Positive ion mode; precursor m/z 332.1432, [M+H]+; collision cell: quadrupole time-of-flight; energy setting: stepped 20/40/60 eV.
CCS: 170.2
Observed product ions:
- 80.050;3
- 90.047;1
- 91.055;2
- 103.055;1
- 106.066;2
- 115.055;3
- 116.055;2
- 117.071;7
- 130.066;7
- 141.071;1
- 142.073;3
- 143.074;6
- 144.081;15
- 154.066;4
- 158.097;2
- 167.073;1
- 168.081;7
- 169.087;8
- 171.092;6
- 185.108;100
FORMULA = C17H21N3O2S
FRAGMENTS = 185.108 C12H13N2+; 171.092 C11H11N2+; 168.081 C12H10N+; 154.066 C11H8N+; 80.050 C5H6N+
GROUPS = amide; benzene ring; pyrazole
SMILES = Cc1cc(C)n(-c2ccc(CS(=O)CC(=O)NC3CC3)cc2)n1
